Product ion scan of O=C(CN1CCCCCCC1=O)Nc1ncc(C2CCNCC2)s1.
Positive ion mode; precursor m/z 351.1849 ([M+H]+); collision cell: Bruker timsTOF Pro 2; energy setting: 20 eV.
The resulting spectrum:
140.1076 (9, C8H14NO+), 168.1028 (100, C9H14NO2+), 184.0909 (9, C8H14N3S+), 351.1848 (8, C17H27N4O2S+)
Ion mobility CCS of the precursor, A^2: 188.2
